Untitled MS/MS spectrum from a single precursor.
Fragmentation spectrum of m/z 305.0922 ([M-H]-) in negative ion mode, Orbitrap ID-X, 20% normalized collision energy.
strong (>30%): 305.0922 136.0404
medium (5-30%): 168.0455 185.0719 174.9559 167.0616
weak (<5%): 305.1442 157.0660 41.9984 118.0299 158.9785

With [M-H]- as the ion type, we get M = 305.0922 + 1.0073 = 306.0995.
Neutral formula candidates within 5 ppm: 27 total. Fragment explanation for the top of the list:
C12H15N6O2P +0.2 ppm, 92%
C8H12F2N8O3 -1.8 ppm, 92%
C18H14N2O3 -3.2 ppm, 92%
Candidate C18H14N2O3 preferred (-3.2 ppm, RDBE 13); candidates such as C12H15N6O2P achieve the same coverage only with more heteroatom kinds.
So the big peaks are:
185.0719 C11H9N2O-, loss of C7H4O2
168.0455 C11H6NO-, loss of C7H7NO2
167.0616 C11H7N2-, loss of C7H6O3
136.0404 C7H6NO2-, loss of C11H7NO
Conclusion: HNASH, C18H14N2O3, O=C(NN=Cc1c(O)ccc2ccccc12)c1ccccc1O.
Compound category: Naphthols and derivatives
